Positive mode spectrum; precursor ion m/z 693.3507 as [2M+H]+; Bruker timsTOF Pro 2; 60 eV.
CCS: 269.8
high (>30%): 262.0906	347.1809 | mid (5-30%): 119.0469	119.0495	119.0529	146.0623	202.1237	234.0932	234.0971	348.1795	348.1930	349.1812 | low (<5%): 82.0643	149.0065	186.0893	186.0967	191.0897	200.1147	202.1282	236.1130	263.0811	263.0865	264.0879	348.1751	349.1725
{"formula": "C19H26N2O2S", "fragments": "262.0906 C14H16NO2S+; 202.1237 C13H16NO+; 119.0495 C8H7O+", "smiles": "O=C1NCCCCC1SCc1cccc(C(=O)N2CCCCC2)c1", "name": "3-({[3-(piperidine-1-carbonyl)phenyl]methyl}sulfanyl)azepan-2-one"}
